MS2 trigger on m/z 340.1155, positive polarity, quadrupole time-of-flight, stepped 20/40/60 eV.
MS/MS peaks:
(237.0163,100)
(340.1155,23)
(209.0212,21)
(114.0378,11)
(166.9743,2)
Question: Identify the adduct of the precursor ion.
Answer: [M+H]+
Question: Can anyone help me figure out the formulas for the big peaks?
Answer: 237.0163 C10H9N2OS2+; 209.0212 C9H9N2S2+
Question: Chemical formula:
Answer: C15H21N3O2S2
Question: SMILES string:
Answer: CCC(CCO)NC(=O)c1cc2sc(N3CCCC3)nc2s1
Question: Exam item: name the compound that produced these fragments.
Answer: N-(1-hydroxypentan-3-yl)-2-(pyrrolidin-1-yl)thieno[2,3-d][1,3]thiazole-5-carboxamide
